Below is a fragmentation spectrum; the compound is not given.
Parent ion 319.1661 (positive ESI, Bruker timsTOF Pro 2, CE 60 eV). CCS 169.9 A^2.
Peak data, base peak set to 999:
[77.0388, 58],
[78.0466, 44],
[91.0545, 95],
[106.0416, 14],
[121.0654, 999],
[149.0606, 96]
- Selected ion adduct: [M+H]+
- Molecular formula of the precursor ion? C17H23N2O4+
- Fragmentation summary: 149.0606 C9H9O2+; 121.0654 C8H9O+; 91.0545 C7H7+; 78.0466 C6H6+; 77.0388 C6H5+
- Which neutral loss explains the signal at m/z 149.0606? C8H14N2O2
- So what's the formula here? C17H22N2O4
- IHD? 8
- Structural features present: amide; lactam; methoxy; benzene ring
- Structure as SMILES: COc1ccc2c(c1)OCC2CC(=O)N1CCCNC(=O)C1C
- State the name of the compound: 4-[2-(6-methoxy-2,3-dihydro-1-benzofuran-3-yl)acetyl]-3-methyl-1,4-diazepan-2-one
